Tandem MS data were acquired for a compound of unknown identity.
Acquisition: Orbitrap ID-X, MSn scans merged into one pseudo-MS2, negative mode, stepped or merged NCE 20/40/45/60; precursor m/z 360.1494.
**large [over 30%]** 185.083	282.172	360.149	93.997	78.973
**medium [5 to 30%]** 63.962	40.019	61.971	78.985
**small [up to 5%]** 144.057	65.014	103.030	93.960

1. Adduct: [M-H]-
2. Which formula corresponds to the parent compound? C17H23N5O2S
3. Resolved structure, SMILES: Cc1nc(NC2CCCC2CNS(C)(=O)=O)cc(-c2ccccn2)n1
